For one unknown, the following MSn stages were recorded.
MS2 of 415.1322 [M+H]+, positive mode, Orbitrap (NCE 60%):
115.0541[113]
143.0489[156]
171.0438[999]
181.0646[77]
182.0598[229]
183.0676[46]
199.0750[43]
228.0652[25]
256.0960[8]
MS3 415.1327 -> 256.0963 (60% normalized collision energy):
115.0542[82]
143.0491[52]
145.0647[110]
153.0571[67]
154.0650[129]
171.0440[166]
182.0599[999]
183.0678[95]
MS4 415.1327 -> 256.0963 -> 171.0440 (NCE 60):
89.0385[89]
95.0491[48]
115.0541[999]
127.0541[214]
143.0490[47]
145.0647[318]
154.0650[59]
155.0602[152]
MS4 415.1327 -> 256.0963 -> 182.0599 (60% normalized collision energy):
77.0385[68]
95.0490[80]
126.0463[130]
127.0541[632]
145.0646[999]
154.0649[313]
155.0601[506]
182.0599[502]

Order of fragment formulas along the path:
C21H23N2O5S+ -(C6H9NO2S)-> C15H14NO3+ -(C4H7NO)-> C11H7O2+
C21H23N2O5S+ -(C6H9NO2S)-> C15H14NO3+ -(C3H6O2)-> C12H8NO+
formula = C21H22N2O5S
class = Organic acids and derivatives > Carboxylic acids and derivatives > Amino acids, peptides, and analogues
smiles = CCOc1ccc2ccccc2c1C(=O)NC1C(=O)N2C1SC(C)(C)C2C(=O)O
name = nafcillin
